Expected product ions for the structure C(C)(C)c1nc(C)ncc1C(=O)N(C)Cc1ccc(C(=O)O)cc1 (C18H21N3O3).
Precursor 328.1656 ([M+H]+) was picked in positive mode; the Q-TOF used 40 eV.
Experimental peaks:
  m/z (Th)  rel. int.
    77.039          3
    94.066         48
    96.081         10
   107.050         34
   121.076          3
   122.061         18
   124.076         10
   133.078          3
   135.045         98
   135.093         11
   137.072         11
   145.077         11
   146.060          9
   152.096          4
   163.088        100
   164.073          9
   165.103          9
   178.098          7
   194.130          6
   310.159         10
CCS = 177.9
